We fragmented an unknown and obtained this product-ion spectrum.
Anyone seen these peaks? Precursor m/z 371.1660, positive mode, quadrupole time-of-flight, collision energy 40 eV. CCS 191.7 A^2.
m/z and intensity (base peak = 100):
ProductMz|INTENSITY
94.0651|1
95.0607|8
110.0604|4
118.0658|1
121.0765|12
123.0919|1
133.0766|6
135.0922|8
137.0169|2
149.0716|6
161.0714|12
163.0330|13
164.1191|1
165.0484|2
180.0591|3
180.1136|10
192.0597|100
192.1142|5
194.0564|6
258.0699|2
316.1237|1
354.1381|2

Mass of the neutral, [M+H]+ basis: 371.1660 - 1.0073 = 370.1587 Da
Elemental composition C18H22N6OS (+3.1 ppm, RDBE 11), picked from 83 formulas within 10 ppm.
Working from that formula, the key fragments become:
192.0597 C9H10N3S+, loss of C9H13N3O
180.1136 C9H14N3O+, loss of C9H9N3S
163.0330 C8H7N2S+, loss of C10H16N4O
161.0714 C9H9N2O+, loss of C9H14N4S
135.0922 C8H11N2+, loss of C10H12N4OS
121.0765 C7H9N2+, loss of C11H14N4OS
95.0607 C5H7N2+, loss of C13H16N4OS
Fragments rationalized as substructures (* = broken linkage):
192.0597 *CNc1nc(CC)nc2sccc12
180.1136 *C1CC(=O)N(C)C1c1cnn(C)c1
163.0330 *c1nc(CC)nc2sccc12
95.0607 *C(*)c1cnn(C)c1
Formula C18H22N6OS - structure CCc1nc(NCC2CC(=O)N(C)C2c2cnn(C)c2)c2ccsc2n1.
